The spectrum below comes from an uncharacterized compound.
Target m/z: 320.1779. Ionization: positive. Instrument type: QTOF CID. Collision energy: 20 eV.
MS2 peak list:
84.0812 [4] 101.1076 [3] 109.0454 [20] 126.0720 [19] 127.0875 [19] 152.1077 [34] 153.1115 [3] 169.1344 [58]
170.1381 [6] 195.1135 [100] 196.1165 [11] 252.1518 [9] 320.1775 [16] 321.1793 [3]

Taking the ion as [M+H]+, the neutral mass is 320.1779 - 1.0073 = 319.1706 Da.
Accurate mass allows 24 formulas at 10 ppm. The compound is C17H22FN3O2 (+3.2 ppm, 8 rings plus double bonds).
How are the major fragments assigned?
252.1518 C13H19FN3O+, loss of C4H4O
195.1135 C10H15N2O2+, loss of C7H8FN
169.1344 C9H17N2O+, loss of C8H6FNO
127.0875 C6H11N2O+, loss of C11H12FNO
126.0720 C7H9FN+, loss of C10H14N2O2
109.0454 C7H6F+, loss of C10H17N3O2; fluorobenzyl
84.0812 C5H10N+, loss of C12H13FN2O2; tetrahydropyridinium (piperidine type)
Annotation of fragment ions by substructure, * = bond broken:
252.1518 *N1CCC(NC(=O)NCc2cccc(F)c2)CC1
195.1135 *C(=O)NC1CCN(C(=O)C2CC2)CC1
169.1344 *NC1CCN(C(=O)C2CC2)CC1
126.0720 *NCc1cccc(F)c1
Identity: 1-(1-cyclopropanecarbonylpiperidin-4-yl)-3-[(3-fluorophenyl)methyl]urea, C17H22FN3O2, structure O=C(NCc1cccc(F)c1)NC1CCN(C(=O)C2CC2)CC1.
